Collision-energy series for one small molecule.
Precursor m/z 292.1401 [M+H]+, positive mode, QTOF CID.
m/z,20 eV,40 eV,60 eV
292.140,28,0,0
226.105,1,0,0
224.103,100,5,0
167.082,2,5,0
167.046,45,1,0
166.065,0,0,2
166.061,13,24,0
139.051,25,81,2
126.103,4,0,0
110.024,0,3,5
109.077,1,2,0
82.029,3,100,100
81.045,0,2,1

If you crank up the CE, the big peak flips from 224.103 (C10H14N3O3+) to 82.029 (C4H4NO+).
{"fragments": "224.103 C10H14N3O3+; 167.046 C7H7N2O3+; 166.061 C7H8N3O2+; 139.051 C6H7N2O2+; 82.029 C4H4NO+", "formula": "C13H17N5O3", "smiles": "CC(Cn1cccn1)NC(=O)Cn1ccc(=O)n(C)c1=O"}
